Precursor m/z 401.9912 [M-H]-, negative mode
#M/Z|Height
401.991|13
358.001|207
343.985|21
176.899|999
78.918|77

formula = C17H14BrN3O2S
fragments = 358.001 C16H13BrN3S-; 78.918 Br-
diagnostic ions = 78.918 = bromide
class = Triazoles
name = Lesinurad
smiles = O=C(O)CSc1nnc(Br)n1-c1ccc(C2CC2)c2ccccc12
instrument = Orbitrap ID-X
collision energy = NCE 15
